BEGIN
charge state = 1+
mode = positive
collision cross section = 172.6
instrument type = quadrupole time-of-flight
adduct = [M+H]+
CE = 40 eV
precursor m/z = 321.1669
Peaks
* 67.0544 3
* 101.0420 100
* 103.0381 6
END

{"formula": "C14H28N2O2S2", "smiles": "CC(C)CS(=O)(=O)N1CCC(NC2CCCSC2)CC1"}
